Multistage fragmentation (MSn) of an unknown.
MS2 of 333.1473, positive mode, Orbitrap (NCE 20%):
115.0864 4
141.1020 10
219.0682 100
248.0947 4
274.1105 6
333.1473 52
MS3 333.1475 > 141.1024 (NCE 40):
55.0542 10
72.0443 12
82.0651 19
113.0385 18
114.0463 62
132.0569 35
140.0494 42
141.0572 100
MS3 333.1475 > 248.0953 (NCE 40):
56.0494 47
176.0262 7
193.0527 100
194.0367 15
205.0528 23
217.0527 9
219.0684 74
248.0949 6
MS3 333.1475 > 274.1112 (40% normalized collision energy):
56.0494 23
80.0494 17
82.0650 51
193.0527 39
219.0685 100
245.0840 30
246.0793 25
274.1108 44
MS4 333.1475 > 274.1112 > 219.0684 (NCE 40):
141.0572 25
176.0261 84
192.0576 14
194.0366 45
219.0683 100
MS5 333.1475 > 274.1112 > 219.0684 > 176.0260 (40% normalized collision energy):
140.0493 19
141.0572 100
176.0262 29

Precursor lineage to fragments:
C17H22ClN4O+ -(C10H9ClN2)-> C7H13N2O+
C17H22ClN4O+ -(C4H7NO)-> C13H15ClN3+
C17H22ClN4O+ -(C2H5NO)-> C15H17ClN3+ -(C3H5N)-> C12H12ClN2+ -(C2H5N)-> C10H7ClN+
Fragmented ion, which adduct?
[M+H]+
MolecularFormula:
C17H21ClN4O
Any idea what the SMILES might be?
CNC(=O)CN1CCN(c2ccc3ccc(Cl)c(C)c3n2)CC1
